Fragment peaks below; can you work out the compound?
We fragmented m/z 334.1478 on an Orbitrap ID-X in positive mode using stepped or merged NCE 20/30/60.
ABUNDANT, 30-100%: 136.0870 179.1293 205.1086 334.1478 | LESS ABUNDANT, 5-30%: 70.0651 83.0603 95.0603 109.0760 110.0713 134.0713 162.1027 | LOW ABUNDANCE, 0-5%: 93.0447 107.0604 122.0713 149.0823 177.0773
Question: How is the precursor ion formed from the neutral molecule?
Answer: [M+H]+
Question: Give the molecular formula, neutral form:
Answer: C16H17F2N5O
Question: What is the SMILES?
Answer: Cc1ccc(N2CCN(C(=O)Nc3cc(F)cc(F)c3)CC2)nn1
